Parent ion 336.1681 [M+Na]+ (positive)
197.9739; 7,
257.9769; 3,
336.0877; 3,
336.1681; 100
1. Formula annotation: C18H23N3O2
2. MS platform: Orbitrap ID-X
3. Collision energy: NCE 20%
